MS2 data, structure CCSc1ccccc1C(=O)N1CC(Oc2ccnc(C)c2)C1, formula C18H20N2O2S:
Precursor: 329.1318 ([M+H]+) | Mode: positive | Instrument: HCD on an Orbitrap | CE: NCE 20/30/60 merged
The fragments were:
165.037	100
147.026	58
135.026	46
329.132	28
220.079	18
274.090	10
137.042	9
123.026	5
